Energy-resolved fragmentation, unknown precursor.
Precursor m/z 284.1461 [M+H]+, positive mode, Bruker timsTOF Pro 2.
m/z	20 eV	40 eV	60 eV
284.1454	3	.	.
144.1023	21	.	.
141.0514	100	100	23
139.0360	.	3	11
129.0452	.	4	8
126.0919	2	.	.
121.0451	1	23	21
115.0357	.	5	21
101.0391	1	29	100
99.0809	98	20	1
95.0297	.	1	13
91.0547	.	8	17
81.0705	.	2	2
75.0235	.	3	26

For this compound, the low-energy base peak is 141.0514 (C8H7F2+) and the high-energy base peak is 101.0391 (C8H5+).
{"fragments": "144.1023 C7H14NO2+, 141.0514 C8H7F2+, 139.0360 C8H5F2+, 121.0451 C8H6F+, 115.0357 C6H5F2+, 101.0391 C8H5+, 99.0809 C6H11O+, 95.0297 C6H4F+", "formula": "C15H19F2NO2", "smiles": "C1(C)CC(C)OC1C(=O)NC(C)c1ccc(F)c(F)c1"}
